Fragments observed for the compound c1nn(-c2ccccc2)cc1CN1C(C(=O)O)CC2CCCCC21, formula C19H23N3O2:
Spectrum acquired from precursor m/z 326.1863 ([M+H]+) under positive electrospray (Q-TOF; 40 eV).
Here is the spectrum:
• 117.058 = 3
• 128.050 = 7 "C9H6N+"
• 130.066 = 8 "C9H8N+"
• 142.054 = 2 "C9H6N2+"
• 157.076 = 100 "C10H9N2+"
Ion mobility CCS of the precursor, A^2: 181.6
